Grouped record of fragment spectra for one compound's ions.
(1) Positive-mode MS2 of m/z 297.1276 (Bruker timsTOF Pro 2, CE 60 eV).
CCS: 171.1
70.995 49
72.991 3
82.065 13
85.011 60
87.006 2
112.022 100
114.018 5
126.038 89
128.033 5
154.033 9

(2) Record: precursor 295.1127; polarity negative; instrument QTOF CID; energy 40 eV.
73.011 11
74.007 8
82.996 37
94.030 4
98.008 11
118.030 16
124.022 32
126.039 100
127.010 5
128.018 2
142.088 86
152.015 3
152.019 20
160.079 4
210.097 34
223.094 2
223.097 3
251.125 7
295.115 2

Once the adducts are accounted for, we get 296.1203 from 297.1276 as [M+H]+, 296.1200 from 295.1127 as [M-H]-.
{"formula": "C14H20N2O3S", "fragments": "from the [M+H]+ precursor, 154.033 C7H8NOS+; 126.038 C6H8NS+; 112.022 C5H6NS+; 82.065 C5H8N+", "smiles": "Cc1nc(CCC(=O)N2CCC(CC(=O)O)CC2)cs1"}
